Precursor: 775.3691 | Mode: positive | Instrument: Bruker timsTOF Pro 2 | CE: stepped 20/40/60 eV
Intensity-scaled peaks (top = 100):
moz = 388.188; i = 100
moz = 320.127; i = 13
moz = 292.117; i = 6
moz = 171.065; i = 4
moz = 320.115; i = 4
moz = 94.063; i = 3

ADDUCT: [2M+H]+
NEUTRAL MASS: 387.1808
FORMULA: C21H21N7O
FRAGMENTS: 388.188 C21H22N7O+, 320.127 C16H14N7O+, 171.065 C9H7N4+
RDBE: 15
SMILES: c1cnc2cc(-c3noc(C4CCc5nnn(C6CCCC6)c5C4)n3)ccc2n1
